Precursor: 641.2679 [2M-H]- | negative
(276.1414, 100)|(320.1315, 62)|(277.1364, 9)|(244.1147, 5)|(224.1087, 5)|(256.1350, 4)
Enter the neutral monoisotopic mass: 321.1376. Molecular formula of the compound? C17H20FNO4. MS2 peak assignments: 244.1147 C15H15FNO-; 224.1087 C15H14NO-. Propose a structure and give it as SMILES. COC1(CC(=O)N2CCc3cc(F)c(C(=O)O)cc3C2)CCC1. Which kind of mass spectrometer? Bruker timsTOF Pro 2. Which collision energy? stepped 20/40/60 eV. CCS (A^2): 242.4.
